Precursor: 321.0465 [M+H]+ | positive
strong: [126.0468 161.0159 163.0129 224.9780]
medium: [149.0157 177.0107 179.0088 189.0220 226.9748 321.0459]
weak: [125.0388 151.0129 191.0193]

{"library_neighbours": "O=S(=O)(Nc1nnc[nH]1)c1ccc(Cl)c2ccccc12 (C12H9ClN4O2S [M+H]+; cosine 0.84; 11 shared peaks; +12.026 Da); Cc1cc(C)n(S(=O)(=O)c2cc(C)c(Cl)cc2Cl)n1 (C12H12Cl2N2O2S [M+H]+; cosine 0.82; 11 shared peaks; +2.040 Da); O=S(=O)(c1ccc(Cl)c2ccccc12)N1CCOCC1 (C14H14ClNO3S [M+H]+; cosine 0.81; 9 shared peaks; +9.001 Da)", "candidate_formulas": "C8H4F4N8O2 (-0.3 ppm), C15H13ClN2O2S (+1.9 ppm), C13H15ClFO4P (+3.7 ppm); 94 CHNOPSFCl formulas within 10 ppm", "formula": "C15H13ClN2O2S", "smiles": "Cc1cc(C)n(S(=O)(=O)c2ccc(Cl)c3ccccc23)n1", "instrument": "Bruker timsTOF Pro 2", "collision_energy": "stepped 20/40/60 eV", "ccs": "164.3"}
